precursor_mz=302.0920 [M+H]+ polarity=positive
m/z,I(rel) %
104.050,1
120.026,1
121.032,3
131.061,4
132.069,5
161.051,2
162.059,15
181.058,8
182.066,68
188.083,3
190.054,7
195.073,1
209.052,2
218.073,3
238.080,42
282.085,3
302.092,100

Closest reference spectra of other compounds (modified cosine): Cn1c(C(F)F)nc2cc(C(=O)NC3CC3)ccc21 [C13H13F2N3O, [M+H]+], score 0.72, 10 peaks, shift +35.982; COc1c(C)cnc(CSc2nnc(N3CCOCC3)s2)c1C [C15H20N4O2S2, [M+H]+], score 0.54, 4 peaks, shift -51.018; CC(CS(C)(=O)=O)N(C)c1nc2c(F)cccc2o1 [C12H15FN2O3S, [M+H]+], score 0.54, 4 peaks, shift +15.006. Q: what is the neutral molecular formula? C13H11F4N3O. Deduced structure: Cn1c(C(F)F)nc2cc(C(=O)N3CC(F)(F)C3)ccc21. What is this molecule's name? 5-(3,3-difluoroazetidine-1-carbonyl)-2-(difluoromethyl)-1-methyl-1H-1,3-benzodiazole. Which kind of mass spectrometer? Bruker timsTOF Pro 2. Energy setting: stepped 20/40/60 eV. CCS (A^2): 166.4.
